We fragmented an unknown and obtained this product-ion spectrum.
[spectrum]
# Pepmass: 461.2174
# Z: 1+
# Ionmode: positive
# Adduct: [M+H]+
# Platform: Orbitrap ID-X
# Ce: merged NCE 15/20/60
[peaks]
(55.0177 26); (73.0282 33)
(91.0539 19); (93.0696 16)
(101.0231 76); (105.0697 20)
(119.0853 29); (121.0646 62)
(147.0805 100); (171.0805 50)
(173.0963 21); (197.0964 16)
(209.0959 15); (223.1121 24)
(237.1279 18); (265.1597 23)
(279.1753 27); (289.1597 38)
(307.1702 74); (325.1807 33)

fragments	307.1702 C21H23O2+; 147.0805 C10H11O+; 101.0231 C4H5O3+
formula	C25H32O8
smiles	CC12C=CC(=O)C=C1CCC1C2C(O)CC2(C)C1CCC2(O)C(=O)COC(=O)CCC(=O)O
name	Prednisolone hemisuccinate
